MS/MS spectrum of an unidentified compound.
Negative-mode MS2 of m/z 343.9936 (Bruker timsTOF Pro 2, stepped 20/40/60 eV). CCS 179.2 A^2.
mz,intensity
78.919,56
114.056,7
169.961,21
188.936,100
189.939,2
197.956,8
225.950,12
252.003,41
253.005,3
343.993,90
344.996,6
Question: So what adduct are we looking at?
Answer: [M-H]-
Question: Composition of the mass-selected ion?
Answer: C13H12BrFNO4-
Question: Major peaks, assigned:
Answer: 252.003 C11H11BrNO-; 225.950 C8H5BrNO2-; 197.956 C7H5BrNO-; 188.936 C6H3BrFO-; 78.919 Br-
Question: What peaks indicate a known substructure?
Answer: 78.919 = bromide
Question: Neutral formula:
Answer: C13H13BrFNO4
Question: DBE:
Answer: 7
Question: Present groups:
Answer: carboxylic acid, amide, benzene ring, pyrrolidine, aryl fluoride, aryl bromide
Question: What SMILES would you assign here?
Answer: O=C(O)C1CCN(C(=O)COc2ccc(Br)cc2F)C1
